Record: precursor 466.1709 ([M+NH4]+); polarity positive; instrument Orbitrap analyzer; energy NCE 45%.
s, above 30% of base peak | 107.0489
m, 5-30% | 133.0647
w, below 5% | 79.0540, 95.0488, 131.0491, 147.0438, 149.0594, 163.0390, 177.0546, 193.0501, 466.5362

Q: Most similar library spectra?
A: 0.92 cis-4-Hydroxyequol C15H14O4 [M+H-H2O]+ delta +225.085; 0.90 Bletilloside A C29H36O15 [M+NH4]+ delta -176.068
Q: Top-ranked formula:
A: C22H24O10
Q: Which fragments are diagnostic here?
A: 163.0390 = caffeoyl acylium
Q: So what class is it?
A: Organooxygen compounds / Carbohydrates and carbohydrate conjugates
Q: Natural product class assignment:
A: Shikimates and Phenylpropanoids / Phenylpropanoids (C6-C3) / Cinnamic acids and derivatives
Q: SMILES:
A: O=C(C=Cc1ccc(O)c(O)c1)OCc1ccccc1OC1OC(CO)C(O)C(O)C1O
Q: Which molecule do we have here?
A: populoside
Q: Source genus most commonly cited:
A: Populus
